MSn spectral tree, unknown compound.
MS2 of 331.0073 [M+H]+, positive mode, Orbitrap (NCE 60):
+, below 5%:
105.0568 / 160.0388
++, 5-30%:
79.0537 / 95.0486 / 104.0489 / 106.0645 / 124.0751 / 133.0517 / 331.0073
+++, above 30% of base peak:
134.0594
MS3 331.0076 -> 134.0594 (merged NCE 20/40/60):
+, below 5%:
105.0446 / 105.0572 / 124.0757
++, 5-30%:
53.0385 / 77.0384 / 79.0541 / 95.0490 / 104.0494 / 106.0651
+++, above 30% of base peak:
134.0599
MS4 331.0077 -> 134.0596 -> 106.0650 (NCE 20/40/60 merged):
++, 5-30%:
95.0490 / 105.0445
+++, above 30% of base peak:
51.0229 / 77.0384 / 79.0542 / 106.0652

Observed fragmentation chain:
C15H12BrN2O2+ -(C7H4BrNO)-> C8H8NO+ -(CO)-> C7H8N+
1. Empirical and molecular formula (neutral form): C15H11BrN2O2
2. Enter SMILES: Cc1ccc2oc(C(=O)Nc3cccc(Br)c3)cc2n1
